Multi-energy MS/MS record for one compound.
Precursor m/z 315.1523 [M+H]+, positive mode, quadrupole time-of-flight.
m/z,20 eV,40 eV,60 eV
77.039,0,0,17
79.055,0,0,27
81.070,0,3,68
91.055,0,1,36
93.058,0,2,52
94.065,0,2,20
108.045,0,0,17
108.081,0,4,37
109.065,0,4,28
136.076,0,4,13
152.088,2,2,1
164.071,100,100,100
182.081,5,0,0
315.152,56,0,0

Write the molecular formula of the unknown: C15H20F2N2O3. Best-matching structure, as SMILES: CCc1nc(O)c(C(=O)N2CCC(O)(C(F)F)CC2)cc1C.
